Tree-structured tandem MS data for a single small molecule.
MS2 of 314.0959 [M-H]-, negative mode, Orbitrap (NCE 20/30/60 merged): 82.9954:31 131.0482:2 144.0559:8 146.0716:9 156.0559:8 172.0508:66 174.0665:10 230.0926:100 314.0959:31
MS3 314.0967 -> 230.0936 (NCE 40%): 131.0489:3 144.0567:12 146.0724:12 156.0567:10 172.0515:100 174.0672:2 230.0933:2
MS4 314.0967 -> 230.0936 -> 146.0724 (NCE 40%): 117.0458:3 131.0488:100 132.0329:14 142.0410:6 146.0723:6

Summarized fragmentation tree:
C16H16N3O2S- -(C4H4S)-> C12H12N3O2- -(C4H4O2)-> C8H8N3-
What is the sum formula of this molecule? C16H17N3O2S
What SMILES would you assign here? O=C(Cn1c(NCCCO)nc2ccccc21)c1cccs1
